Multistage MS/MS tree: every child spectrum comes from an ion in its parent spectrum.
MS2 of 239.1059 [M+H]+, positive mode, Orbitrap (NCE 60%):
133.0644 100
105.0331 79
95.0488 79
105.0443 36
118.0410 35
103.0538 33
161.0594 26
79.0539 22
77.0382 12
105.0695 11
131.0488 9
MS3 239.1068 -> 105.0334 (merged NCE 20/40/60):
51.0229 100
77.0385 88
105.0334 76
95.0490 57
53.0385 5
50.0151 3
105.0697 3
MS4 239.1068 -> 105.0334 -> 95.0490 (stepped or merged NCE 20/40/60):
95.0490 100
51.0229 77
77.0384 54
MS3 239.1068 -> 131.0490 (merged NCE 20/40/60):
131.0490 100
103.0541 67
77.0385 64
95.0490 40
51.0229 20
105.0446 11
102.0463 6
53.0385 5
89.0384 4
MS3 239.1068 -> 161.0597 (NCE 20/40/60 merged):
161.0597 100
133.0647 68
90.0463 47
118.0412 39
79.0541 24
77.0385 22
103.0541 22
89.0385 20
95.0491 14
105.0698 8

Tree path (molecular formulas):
C16H15O2+ -(C9H10O)-> C7H5O+
C16H15O2+ -(C7H8O)-> C9H7O+
C16H15O2+ -(C6H6)-> C10H9O2+
Elemental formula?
C16H14O2
Is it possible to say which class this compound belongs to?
Linear 1,3-diarylpropanoids
Predicted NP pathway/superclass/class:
Shikimates and Phenylpropanoids; Flavonoids; Chalcones
Give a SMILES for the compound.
COc1ccc(C=CC(=O)c2ccccc2)cc1
What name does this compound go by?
4-Methoxychalcone
